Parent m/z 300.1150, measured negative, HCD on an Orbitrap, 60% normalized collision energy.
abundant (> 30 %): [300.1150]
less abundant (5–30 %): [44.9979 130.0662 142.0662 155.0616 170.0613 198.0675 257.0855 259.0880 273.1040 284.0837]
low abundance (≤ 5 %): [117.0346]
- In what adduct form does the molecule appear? [M-H]-
- Which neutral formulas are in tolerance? C13H20ClF4N (+0.8 ppm), C10H24ClN3O3S (-1.4 ppm), C19H15N3O (+2.5 ppm), C11H16F5N3O (+3.1 ppm), C11H25ClNO4P (+4.3 ppm); 19 CHNOPSFCl formulas within 5 ppm
- Neutral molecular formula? C19H15N3O
- Best-matching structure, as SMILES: c1(-c2ccccc2)c(C)[nH]n2c(=O)cc(-c3ccccc3)nc12
